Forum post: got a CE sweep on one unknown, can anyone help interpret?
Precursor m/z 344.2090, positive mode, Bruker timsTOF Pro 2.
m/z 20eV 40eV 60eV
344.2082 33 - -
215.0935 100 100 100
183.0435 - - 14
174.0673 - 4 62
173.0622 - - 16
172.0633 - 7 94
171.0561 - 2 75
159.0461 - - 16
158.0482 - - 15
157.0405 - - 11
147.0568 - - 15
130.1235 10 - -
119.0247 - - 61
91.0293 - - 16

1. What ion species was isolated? [M+H]+
2. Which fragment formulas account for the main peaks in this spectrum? 215.0935 C11H11N4O+, 174.0673 C9H8N3O+, 157.0405 C9H5N2O+, 147.0568 C8H7N2O+, 119.0247 C6H3N2O+, 91.0293 C5H3N2+
3. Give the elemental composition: C18H25N5O2
4. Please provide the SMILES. C(C)C1(CO)CCCN1C(=O)Nc1ccc(-n2nc(C)cc2C)nc1
